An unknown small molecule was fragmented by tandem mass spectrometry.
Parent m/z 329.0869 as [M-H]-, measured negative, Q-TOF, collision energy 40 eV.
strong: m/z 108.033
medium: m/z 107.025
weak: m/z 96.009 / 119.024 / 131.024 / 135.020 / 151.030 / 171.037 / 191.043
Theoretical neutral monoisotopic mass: 330.0940
Precursor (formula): C13H12F3N4O3-
Peak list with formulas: 108.033 C5H4N2O-, 107.025 C5H3N2O-
Formula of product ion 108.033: C5H4N2O-
Anyone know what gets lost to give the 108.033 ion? C8H8F3N2O2
Predicted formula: C13H13F3N4O3
Rings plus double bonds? 8
Substructures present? urea; pyridine; trifluoromethyl
SMILES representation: Cc1cc(CNC(=O)Nc2ccc(OCC(F)(F)F)nc2)on1
